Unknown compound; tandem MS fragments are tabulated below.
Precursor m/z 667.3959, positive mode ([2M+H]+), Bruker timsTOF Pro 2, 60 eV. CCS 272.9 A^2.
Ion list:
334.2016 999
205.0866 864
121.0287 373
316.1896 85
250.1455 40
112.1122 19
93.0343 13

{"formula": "C19H27NO4", "smiles": "c1cc(C(=O)N2CCC(O)C(C)(C)C2)ccc1OC1CCOCC1"}
